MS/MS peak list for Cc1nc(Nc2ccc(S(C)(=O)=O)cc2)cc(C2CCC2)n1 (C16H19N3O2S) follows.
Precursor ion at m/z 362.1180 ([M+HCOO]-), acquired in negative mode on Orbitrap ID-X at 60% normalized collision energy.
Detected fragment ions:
44.998:3 122.025:3 209.096:60 212.083:17 225.091:16 237.128:15 240.115:2 241.086:4 253.123:3 288.082:100 316.114:9
